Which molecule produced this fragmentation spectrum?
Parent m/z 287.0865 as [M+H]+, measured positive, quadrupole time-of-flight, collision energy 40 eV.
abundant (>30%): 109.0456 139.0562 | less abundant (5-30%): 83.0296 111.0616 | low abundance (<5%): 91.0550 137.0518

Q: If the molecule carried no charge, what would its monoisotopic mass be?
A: 286.0787
Q: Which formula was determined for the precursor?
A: C12H16FN2O3S+
Q: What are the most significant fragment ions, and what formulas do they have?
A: 139.0562 C8H8FO+; 111.0616 C7H8F+; 109.0456 C7H6F+; 83.0296 C5H4F+
Q: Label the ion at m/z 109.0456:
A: C7H6F+
Q: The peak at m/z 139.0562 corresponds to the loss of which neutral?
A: C4H8N2O2S
Q: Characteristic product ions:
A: 109.0456 = fluorobenzyl
Q: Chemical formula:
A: C12H15FN2O3S
Q: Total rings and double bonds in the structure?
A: 6
Q: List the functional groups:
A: amide; methoxy; urea; thioether; benzene ring; aryl fluoride
Q: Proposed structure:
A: CNC(=O)NC(=O)CSCc1cc(F)ccc1OC
